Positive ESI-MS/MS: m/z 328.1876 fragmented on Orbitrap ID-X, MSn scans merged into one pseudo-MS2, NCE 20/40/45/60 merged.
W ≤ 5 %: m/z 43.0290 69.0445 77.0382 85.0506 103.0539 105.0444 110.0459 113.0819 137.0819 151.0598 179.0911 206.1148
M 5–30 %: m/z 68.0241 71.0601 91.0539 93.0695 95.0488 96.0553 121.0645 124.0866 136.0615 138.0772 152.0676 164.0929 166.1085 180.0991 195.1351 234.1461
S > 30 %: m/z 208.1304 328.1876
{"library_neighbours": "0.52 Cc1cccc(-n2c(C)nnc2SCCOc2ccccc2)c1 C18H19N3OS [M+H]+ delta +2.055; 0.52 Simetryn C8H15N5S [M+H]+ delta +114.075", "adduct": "[M+H]+", "neutral_mass": "327.1808", "formula": "C16H21N7O", "fragments": "234.1461 C10H16N7+; 208.1304 C8H14N7+; 195.1351 C8H15N6+; 180.0991 C6H10N7+; 95.0488 C6H7O+", "groups": "nitrile, benzene ring", "smiles": "CCNc1nc(NCC)nc(N(C#N)CCOc2ccccc2)n1"}
